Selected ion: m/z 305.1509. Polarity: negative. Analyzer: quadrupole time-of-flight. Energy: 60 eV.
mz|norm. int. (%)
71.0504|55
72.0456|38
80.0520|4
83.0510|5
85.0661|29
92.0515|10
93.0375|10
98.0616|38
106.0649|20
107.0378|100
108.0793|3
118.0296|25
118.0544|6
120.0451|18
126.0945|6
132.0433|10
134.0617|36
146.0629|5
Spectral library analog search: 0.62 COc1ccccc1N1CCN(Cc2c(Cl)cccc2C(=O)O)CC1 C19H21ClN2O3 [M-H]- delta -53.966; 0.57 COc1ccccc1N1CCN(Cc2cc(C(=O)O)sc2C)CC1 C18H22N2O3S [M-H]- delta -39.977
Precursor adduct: [M-H]-
Possible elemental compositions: C16H22N2O4 (+0.7 ppm), C17H18N6 (-3.7 ppm), C11H22F4N2O3 (+5.0 ppm); 24 CHNOPSFCl formulas within 10 ppm
Which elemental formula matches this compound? C16H22N2O4
Formula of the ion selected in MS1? C16H21N2O4-
Connectivity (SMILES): COc1ccccc1N1CCC(NC(=O)C(C)C(=O)O)CC1
Name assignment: 2-{[1-(2-methoxyphenyl)piperidin-4-yl]carbamoyl}-2-methylacetic acid
